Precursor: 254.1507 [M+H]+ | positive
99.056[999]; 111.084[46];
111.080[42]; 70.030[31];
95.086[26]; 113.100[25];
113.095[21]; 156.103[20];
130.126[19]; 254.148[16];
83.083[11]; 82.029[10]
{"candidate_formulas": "C9H20FN3O4 (-1.4 ppm), C12H19N3O3 (+3.1 ppm), C10H16FN7 (-6.7 ppm), C12H19F4N (-7.7 ppm); 8 CHNOPSFCl formulas within 10 ppm", "formula": "C12H19N3O3", "precursor_ion": "C12H20N3O3+", "fragments": "111.080 C7H11O+; 99.056 C4H7N2O+; 70.030 C3H4NO+", "smiles": "c1conc1CNC(=O)NCCC1CCCCO1", "name": "1-[2-(oxan-2-yl)ethyl]-3-[(1,2-oxazol-3-yl)methyl]urea", "instrument": "Bruker timsTOF Pro 2", "collision_energy": "20 eV", "ccs": "155.9"}
